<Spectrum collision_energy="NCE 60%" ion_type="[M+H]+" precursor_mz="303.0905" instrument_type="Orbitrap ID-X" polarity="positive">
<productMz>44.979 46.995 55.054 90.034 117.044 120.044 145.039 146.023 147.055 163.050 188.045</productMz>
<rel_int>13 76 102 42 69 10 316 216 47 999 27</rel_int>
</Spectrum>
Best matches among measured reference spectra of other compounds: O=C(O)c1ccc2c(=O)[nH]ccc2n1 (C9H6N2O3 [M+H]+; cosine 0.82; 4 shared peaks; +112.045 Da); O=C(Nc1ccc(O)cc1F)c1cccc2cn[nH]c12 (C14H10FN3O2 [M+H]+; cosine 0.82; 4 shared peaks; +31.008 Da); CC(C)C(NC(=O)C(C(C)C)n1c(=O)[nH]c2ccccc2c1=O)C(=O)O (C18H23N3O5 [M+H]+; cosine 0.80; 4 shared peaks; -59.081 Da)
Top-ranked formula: C14H14N4O2S
Annotated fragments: 55.054 C4H7+, 46.995 CH3S+
Functional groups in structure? thioether; benzene ring; pyrimidine
Translate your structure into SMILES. C(C)CCSc1nc(=O)c2nc3ccccc3c(=O)n2[nH]1
